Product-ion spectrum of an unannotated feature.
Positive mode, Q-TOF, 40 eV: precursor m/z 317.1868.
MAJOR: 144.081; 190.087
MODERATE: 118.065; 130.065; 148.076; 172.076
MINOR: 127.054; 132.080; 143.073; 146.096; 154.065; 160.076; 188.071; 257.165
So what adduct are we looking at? [M+H]+
Neutral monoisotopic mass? 316.1787
Assign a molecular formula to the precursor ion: C18H25N2O3+
Assign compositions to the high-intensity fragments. 190.087 C11H12NO2+, 144.081 C10H10N+, 130.065 C9H8N+
Elemental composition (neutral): C18H24N2O3
Any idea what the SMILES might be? OC(=O)CC1CN(CC(=O)N2CCC(C)CC2)c2ccccc21
